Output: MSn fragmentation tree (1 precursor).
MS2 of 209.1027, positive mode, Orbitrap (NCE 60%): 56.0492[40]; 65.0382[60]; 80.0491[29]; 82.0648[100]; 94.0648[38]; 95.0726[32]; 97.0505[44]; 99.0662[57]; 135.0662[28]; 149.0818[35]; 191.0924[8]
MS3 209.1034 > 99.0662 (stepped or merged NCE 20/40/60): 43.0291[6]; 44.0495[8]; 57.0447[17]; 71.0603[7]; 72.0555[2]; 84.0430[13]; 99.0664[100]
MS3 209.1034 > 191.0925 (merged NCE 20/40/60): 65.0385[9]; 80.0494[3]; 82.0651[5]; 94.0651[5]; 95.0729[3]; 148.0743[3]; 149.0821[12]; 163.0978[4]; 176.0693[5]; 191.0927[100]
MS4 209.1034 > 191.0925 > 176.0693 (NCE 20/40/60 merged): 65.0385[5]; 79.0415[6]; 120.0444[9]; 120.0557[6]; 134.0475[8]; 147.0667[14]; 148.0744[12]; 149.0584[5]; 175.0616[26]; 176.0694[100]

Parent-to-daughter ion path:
C9H13N4O2+ -(C6H6O2)-> C3H7N4+
C9H13N4O2+ -(H2O)-> C9H11N4O+ -(CH3)-> C8H8N4O+
What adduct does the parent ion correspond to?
[M+H]+
Give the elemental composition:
C9H12N4O2
Known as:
4,5,7-trimethyl-4H,7H-[1,2,4]triazolo[1,5-a]pyrimidine-6-carboxylic acid
Putative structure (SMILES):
CC1=C(C(=O)O)C(C)n2ncnc2N1C
